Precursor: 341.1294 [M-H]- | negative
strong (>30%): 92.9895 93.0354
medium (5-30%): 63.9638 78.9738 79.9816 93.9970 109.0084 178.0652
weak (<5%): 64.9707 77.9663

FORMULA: C14H22N4O4S
FRAGMENTS: 178.0652 C5H12N3O2S-; 93.0354 C6H5O-; 92.9895 CH3NO2S-
GROUPS: sulfonamide; urea; benzene ring; piperazine
SMILES: CNS(=O)(=O)N1CCN(C(=O)NCCOc2ccccc2)CC1
INSTRUMENT: Bruker timsTOF Pro 2
COLLISION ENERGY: 60 eV
CCS: 186.5
